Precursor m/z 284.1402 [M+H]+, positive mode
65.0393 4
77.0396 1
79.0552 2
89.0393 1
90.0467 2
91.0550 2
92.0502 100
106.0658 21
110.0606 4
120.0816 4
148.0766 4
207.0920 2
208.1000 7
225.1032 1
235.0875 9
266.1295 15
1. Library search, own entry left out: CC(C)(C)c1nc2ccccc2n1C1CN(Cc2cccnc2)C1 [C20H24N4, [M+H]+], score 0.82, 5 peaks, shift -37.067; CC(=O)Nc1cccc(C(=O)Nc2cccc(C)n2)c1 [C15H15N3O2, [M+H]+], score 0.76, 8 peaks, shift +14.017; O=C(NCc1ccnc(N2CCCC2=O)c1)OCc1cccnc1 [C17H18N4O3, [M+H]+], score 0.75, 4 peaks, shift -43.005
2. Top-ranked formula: C16H17N3O2
3. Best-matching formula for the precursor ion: C16H18N3O2+
4. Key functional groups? amide; benzene ring; pyridine
5. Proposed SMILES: CNC(=O)Cc1ccc(NC(=O)c2cccc(C)n2)cc1
6. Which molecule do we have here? 6-methyl-N-{4-[(methylcarbamoyl)methyl]phenyl}pyridine-2-carboxamide
7. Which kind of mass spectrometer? Bruker timsTOF Pro 2
8. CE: 40 eV
9. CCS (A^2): 166.9
